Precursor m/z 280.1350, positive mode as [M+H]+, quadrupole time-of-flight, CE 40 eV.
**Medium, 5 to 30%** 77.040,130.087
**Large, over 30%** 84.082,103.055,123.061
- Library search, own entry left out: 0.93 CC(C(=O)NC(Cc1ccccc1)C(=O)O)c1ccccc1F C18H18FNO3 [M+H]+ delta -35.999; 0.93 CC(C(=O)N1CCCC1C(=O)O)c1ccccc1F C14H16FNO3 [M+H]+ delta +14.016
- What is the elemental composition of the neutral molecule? C15H18FNO3
- Which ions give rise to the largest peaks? 130.087 C6H12NO2+; 123.061 C8H8F+; 84.082 C5H10N+
- What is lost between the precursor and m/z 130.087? C9H7FO
- Best-matching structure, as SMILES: CC(C(=O)N1CCCCC1C(=O)O)c1ccccc1F
